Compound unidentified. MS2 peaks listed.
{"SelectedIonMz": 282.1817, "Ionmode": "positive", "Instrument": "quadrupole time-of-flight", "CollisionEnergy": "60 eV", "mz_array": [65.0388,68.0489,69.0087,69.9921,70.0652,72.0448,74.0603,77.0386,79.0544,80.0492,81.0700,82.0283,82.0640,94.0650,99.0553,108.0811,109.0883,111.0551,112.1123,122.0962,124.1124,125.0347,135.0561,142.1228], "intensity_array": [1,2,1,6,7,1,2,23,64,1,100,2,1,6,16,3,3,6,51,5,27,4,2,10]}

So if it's [M+H]+, the molecule itself is 282.1817 - 1.0073 = 281.1744 Da.
Entry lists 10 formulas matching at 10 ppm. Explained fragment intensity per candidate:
C14H23N3O3 +1.7 ppm, 100%
C8H24N7O2P +5.4 ppm, 64%
C12H20FN7 -7.1 ppm, 87%
m/z 125.0347 fits C14H23N3O3 (as C5H5N2O2+) and rules out C12H20FN7.
Chosen: C14H23N3O3. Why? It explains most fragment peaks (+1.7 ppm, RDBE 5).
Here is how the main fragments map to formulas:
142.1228 C8H16NO+, loss of C6H8N2O2
124.1124 C8H14N+, loss of C6H10N2O3
112.1123 C7H14N+, loss of C7H10N2O3
111.0551 C5H7N2O+, loss of C9H17NO2
99.0553 C4H7N2O+, loss of C10H17NO2
94.0650 C6H8N+, loss of C8H16N2O3
81.0700 C6H9+, loss of C8H15N3O3
79.0544 C6H7+, loss of C8H17N3O3
70.0652 C4H8N+, loss of C10H16N2O3
Substructures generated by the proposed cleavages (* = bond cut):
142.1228 *CN(C)CC1(O)CCCC1
124.1124 *CN(C)CC1(*)CCCC1
112.1123 *N(C)CC1(*)CCCC1
111.0551 *CN(C)CCC(=O)N*
Here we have 3-{[(1-hydroxycyclopentyl)methyl](methyl)amino}-N-(5-methyl-1,2-oxazol-3-yl)propanamide, C14H23N3O3, whose SMILES is N(C(=O)CCN(C)CC1(O)CCCC1)c1cc(C)on1.
